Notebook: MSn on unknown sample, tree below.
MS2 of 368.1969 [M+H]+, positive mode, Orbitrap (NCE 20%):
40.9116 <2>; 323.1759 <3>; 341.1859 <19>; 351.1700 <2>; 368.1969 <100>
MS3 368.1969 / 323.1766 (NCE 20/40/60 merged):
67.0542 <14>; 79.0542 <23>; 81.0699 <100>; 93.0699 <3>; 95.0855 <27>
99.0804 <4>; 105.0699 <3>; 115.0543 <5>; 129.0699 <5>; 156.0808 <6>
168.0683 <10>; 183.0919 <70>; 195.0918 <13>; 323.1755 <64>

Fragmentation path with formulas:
C21H26N3O3+, minus CH3NO gives C20H23N2O2+
Formula: C21H25N3O3
Smiles: Cc1nc(C)c(-c2ccc(C3CCC(CC(=O)O)CC3)cc2)nc1C(N)=O
